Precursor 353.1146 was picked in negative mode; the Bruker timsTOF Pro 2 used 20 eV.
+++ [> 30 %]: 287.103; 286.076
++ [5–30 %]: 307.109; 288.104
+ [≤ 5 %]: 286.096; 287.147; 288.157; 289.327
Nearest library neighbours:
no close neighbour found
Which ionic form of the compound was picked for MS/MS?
[M+HCOO]-
Which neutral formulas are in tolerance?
C10H17F5N2O3 (+1.5 ppm), C15H17FN2O4 (-2.7 ppm), C10H21ClN6OS (-7.2 ppm); 44 CHNOPSFCl formulas within 10 ppm
Suggest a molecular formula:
C15H17FN2O4
Major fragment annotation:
307.109 C15H16FN2O4-, 287.103 C15H15N2O4-
Structure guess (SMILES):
NC(=O)C1CC(F)CN1C(=O)CCc1cccc2c1OCO2
